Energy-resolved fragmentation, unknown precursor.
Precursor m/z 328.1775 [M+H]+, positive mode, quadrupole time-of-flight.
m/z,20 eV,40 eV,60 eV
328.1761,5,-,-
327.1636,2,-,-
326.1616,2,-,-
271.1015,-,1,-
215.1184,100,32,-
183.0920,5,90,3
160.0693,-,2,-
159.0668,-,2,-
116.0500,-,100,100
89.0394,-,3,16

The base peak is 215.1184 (C13H15N2O+) when the collision energy is low and 116.0500 (C8H6N+) when it is high.
Formula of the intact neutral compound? C17H21N5O2
What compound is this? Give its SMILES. CCn1c(C2CC(OC)CN2Cc2cccc(C#N)c2)n[nH]c1=O
